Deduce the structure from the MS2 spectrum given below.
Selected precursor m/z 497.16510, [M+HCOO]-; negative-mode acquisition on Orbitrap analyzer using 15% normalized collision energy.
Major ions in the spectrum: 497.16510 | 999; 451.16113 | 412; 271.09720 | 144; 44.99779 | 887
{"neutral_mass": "452.1682", "precursor_ion": "C23H29O12-", "fragments": "451.16113 C22H27O10-, 271.09720 C16H15O4-, 44.99779 CHO2-", "neutral_losses": "CH2O2 (formic acid from the adduct) to 451.16113", "formula": "C22H28O10", "rdbe": "9", "class": "1-benzopyrans", "np_class": "Polyketides; Chromanes", "groups": "alcohol; methoxy; glycoside; benzene ring", "smiles": "COc1c2c(cc3oc(C)cc(=O)c13)OC(C(C)(C)OC1OC(CO)C(O)C(O)C1O)C2", "name": "5-O-Methylvisammioside", "main_family": "Apiaceae"}
